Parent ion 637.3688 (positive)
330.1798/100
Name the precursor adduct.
[2M+Na]+
State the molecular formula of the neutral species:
C16H25N3O3
MS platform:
Bruker timsTOF Pro 2
Energy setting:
stepped 20/40/60 eV
CCS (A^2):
278.8
